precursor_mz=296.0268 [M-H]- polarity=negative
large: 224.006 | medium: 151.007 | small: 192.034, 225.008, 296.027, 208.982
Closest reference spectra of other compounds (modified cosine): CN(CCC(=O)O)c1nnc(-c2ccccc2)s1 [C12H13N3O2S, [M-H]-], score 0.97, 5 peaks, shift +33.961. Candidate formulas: C12H12ClN3O2S (+0.7 ppm), C7H15ClF2NO5P (-1.2 ppm), C10H11N5O2S2 (-4.5 ppm), C13H7N5O2S (+6.8 ppm), C10H11ClF3N3S (+8.9 ppm); 58 CHNOPSFCl formulas within 10 ppm. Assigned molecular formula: C12H12ClN3O2S. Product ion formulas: 224.006 C9H7ClN3S-. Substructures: carboxylic acid; benzene ring; aryl chloride. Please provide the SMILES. CN(CCC(=O)O)c1nnc(-c2ccccc2Cl)s1. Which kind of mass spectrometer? Bruker timsTOF Pro 2. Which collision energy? 20/40/60 eV combined. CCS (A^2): 239.7.
